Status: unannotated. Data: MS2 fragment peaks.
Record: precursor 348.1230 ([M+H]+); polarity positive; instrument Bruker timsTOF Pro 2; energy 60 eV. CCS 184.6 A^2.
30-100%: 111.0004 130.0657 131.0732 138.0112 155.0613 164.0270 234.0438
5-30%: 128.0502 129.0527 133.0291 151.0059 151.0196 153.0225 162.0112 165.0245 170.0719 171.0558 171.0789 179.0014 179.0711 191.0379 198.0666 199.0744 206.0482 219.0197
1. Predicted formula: C16H18ClN5O2
2. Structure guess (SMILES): C=CCNC(=O)CNC(=O)Nc1nn(-c2ccccc2Cl)cc1C
